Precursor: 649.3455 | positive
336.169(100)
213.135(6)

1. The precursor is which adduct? [2M+Na]+
2. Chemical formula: C18H23N3O2
3. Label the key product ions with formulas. 336.169 C18H23N3NaO2+
4. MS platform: Bruker timsTOF Pro 2
5. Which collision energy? 40 eV
6. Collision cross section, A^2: 249.4
